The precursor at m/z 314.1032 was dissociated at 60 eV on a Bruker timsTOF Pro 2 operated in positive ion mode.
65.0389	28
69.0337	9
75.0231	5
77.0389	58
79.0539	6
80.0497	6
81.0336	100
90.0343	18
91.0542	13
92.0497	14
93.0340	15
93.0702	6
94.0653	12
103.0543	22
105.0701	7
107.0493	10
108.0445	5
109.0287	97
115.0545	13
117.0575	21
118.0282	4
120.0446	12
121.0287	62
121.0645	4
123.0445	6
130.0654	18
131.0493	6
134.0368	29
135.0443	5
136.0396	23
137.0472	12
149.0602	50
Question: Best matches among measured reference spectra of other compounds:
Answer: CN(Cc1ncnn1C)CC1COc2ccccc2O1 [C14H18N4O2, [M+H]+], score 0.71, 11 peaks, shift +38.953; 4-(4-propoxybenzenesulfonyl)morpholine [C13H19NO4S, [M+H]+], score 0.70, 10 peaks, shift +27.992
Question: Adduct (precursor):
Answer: [M+H]+
Question: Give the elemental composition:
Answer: C17H15NO5
Question: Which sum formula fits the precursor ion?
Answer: C17H16NO5+
Question: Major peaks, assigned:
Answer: 149.0602 C9H9O2+, 121.0287 C7H5O2+, 109.0287 C6H5O2+, 81.0336 C5H5O+, 77.0389 C6H5+
Question: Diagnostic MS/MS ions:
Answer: 77.0389 = phenyl
Question: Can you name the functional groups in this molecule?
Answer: carboxylic acid; amide; benzene ring
Question: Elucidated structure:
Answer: CC1Oc2ccccc2OC1C(=O)Nc1cccc(C(=O)O)c1
